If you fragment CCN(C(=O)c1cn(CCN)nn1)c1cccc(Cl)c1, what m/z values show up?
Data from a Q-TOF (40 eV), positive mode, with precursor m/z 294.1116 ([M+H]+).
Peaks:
**major (above 30% of base peak)** 201.103,174.091,173.072,172.064,171.056,144.080,71.061
**moderate (5-30%)** 187.087,161.084,158.060,146.060 [C9H8NO+],145.077,133.052,130.066 [C9H8N+],118.066 [C8H8N+],111.055
